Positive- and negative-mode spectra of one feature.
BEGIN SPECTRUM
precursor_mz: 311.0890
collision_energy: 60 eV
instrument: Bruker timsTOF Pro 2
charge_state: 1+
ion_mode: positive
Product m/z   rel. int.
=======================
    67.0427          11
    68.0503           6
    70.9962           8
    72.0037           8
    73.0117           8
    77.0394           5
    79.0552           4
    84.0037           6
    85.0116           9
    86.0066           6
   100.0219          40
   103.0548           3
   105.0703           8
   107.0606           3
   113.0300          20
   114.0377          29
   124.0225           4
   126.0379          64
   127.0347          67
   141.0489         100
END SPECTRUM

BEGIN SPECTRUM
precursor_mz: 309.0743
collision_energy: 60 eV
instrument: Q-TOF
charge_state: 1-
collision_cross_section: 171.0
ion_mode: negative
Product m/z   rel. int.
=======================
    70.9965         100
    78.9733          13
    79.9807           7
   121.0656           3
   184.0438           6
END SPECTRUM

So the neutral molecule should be 310.0817 from 311.0890 as [M+H]+; 310.0816 from 309.0743 as [M-H]-.
{"formula": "C14H18N2O2S2", "fragments": "from the [M-H]- precursor, 184.0438 C8H10NO2S-; 79.9807 H2NO2S-; 78.9733 HNO2S-", "smiles": "c1(S(=O)(=O)NCc2sc(C)nc2C)cc(C)ccc1C", "name": "N-[(2,4-dimethyl-1,3-thiazol-5-yl)methyl]-2,5-dimethylbenzene-1-sulfonamide"}
